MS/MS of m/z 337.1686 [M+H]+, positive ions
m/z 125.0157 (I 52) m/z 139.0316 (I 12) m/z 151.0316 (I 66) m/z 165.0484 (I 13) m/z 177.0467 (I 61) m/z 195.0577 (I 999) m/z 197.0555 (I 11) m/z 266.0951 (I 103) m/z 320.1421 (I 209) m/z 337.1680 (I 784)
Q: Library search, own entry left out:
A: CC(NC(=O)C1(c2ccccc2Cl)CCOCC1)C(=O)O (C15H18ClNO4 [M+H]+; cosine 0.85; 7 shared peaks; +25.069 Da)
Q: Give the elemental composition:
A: C18H25ClN2O2
Q: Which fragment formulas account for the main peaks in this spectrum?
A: 320.1421 C18H23ClNO2+, 266.0951 C14H17ClNO2+, 195.0577 C11H12ClO+, 177.0467 C11H10Cl+, 151.0316 C9H8Cl+
Q: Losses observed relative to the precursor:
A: H3N (ammonia) to 320.1421
Q: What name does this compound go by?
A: 1-[4-(2-chlorophenyl)oxane-4-carbonyl]-3,3-dimethylpiperazine
Q: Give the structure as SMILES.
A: CC1(C)CN(C(=O)C2(c3ccccc3Cl)CCOCC2)CCN1
Q: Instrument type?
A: Bruker timsTOF Pro 2
Q: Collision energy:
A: 20 eV
Q: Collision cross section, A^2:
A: 175.6
